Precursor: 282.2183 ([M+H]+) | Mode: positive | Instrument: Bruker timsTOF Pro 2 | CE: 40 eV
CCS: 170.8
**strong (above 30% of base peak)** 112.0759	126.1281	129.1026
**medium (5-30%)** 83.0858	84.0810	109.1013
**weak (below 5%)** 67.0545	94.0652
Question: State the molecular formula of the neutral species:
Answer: C15H27N3O2
Question: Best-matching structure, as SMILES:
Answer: NC(=O)C1CCN(C(=O)C(N)CC2CCCCC2)CC1
